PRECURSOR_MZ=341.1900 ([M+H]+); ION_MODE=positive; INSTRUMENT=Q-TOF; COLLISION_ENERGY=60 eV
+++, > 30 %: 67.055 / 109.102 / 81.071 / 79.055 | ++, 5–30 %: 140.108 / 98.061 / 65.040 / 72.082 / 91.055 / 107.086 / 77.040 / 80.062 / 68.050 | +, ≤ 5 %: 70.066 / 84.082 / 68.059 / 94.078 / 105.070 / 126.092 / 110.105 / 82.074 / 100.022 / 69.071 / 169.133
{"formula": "C17H28N2O3S", "smiles": "C1CC2(CS(=O)(=O)N3CCC(C(=O)N4CCCC4)C3)CCC1C2"}
